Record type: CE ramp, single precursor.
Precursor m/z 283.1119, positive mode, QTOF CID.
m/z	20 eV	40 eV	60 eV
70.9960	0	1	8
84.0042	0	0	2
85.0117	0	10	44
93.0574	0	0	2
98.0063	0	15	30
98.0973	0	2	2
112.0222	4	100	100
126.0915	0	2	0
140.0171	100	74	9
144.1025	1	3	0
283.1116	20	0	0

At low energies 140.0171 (C6H6NOS+) dominates the spectrum; 112.0222 (C5H6NS+) does so at high energies.
Adduct: [M+H]+
What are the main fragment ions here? 140.0171 C6H6NOS+; 112.0222 C5H6NS+; 98.0063 C4H4NS+
State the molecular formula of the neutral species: C13H18N2O3S
Annotated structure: CC1CN(C(=O)CCc2cscn2)CCC1C(=O)O
